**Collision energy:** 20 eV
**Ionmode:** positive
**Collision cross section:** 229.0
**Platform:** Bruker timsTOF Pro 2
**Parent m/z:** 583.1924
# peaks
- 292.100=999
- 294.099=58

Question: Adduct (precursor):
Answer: [2M+H]+
Question: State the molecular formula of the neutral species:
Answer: C15H17NO3S
Question: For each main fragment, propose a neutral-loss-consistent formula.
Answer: 292.100 C15H18NO3S+
